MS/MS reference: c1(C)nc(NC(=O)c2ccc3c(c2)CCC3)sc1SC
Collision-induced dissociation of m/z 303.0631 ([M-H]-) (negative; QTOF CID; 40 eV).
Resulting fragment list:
mass/charge:
142.975 185.072 288.040
rel. int.:
524 1000 637
annotation:
[C4H3N2S2-] - [C14H12N2OS2-]
CCS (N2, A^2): 178.8
